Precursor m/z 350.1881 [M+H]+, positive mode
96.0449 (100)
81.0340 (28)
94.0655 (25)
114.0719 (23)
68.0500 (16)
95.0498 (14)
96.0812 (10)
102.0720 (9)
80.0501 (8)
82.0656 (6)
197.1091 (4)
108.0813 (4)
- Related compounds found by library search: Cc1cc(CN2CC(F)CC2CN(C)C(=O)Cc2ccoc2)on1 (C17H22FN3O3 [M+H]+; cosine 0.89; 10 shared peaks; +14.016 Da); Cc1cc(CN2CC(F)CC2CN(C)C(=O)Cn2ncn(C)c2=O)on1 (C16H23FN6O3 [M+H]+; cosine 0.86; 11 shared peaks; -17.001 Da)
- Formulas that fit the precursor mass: C18H24FN3O3 (+1.9 ppm), C15H29Cl2N5 (+2.4 ppm), C17H29ClFNO3 (-3.4 ppm), C12H25FN7O2P (+4.8 ppm), C15H25F6NO (-9.2 ppm); 39 CHNOPSFCl formulas within 10 ppm
- Give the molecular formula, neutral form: C18H24FN3O3
- PRECURSOR_FORMULA: C18H25FN3O3+
- Write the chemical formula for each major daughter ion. 96.0449 C5H6NO+, 94.0655 C6H8N+, 81.0340 C5H5O+
- Compound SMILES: Cc1cc(CN2CC(F)CC2CN(C)C(=O)CCc2ccoc2)on1
- MS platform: Bruker timsTOF Pro 2
- Collision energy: 60 eV
- CCS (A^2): 178.4
